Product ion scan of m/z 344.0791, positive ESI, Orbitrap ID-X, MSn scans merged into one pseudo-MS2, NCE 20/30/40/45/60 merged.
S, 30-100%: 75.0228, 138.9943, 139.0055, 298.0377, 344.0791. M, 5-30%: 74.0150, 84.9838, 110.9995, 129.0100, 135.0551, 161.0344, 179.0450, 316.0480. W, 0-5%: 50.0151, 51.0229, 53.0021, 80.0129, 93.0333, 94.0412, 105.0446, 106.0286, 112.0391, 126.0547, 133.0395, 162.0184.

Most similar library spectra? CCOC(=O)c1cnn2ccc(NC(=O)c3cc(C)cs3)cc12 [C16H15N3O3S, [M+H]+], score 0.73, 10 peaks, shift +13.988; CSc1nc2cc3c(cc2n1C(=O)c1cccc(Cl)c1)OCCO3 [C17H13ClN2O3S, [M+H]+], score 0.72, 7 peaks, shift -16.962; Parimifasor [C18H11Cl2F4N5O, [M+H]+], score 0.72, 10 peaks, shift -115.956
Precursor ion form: [M+H]+
Which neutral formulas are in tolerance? C17H14ClN3O3 (-1.6 ppm), C12H11F2N5O5 (-2.9 ppm), C11H19Cl2F4NO2 (-3.1 ppm), C17H17Cl2F2N (+3.5 ppm), C11H19Cl2N3O5 (+4.8 ppm); 45 CHNOPSFCl formulas within 5 ppm
Suggest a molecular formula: C17H14ClN3O3
Which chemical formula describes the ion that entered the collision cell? C17H15ClN3O3+
Major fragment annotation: 316.0480 C15H11ClN3O3+; 298.0377 C15H9ClN3O2+; 161.0344 C8H5N2O2+; 138.9943 C7H4ClO+; 75.0228 C6H3+
What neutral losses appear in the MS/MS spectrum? C2H4 (ethylene) to 316.0480, C2H6O (ethanol) to 298.0377
What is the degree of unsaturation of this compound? 12
Functional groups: ester; amide; benzene ring; pyridine; pyrazole; aryl chloride
Can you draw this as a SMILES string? C(C)OC(=O)c1cnn2ccc(NC(=O)c3ccccc3Cl)cc12
